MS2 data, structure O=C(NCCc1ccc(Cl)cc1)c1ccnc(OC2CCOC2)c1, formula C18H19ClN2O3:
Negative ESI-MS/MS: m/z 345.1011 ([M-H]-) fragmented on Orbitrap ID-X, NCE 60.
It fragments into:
above 30% of base peak:
41.9980 [CNO-] 93.0212 94.0291 125.0155
